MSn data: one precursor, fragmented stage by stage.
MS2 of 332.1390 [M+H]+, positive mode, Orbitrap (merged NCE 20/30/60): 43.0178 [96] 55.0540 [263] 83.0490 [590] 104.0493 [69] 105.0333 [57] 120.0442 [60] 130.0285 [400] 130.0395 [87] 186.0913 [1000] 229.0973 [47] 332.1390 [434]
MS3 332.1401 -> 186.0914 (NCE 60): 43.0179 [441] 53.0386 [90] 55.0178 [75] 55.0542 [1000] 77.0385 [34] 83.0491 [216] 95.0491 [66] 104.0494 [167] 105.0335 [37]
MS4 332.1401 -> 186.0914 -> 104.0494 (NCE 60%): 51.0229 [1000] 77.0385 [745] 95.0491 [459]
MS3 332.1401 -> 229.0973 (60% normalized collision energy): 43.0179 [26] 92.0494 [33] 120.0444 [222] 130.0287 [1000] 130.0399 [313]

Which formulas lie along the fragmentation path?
C20H18N3O2+ -(C8H6N2O)-> C12H12NO+ -(C5H6O)-> C7H6N+
C20H18N3O2+ -(C7H5N)-> C13H13N2O2+
{"formula": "C20H17N3O2", "smiles": "Cc1oc(-c2ccccc2)nc1CCNC(=O)c1cccc(C#N)c1"}
